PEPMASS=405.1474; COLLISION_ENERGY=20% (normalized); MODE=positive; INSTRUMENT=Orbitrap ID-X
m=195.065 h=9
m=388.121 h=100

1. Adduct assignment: [M+H]+
2. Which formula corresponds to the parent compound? C20H24N2O5S
3. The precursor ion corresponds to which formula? C20H25N2O5S+
4. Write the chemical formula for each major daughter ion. 388.121 C20H22NO5S+, 195.065 C10H11O4+
5. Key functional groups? amide, methoxy, benzene ring, thiophene
6. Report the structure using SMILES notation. COc1cc(C(=O)Nc2sc3c(c2C(N)=O)CCCCC3)cc(OC)c1OC
7. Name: 2-[(3,4,5-trimethoxybenzoyl)amino]-5,6,7,8-tetrahydro-4H-cyclohepta[b]thiophene-3-carboxamide
